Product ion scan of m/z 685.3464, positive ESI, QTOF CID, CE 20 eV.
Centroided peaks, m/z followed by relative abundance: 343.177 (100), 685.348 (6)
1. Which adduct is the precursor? [2M+H]+
2. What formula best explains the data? C18H22N4O3
3. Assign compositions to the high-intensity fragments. 343.177 C18H23N4O3+
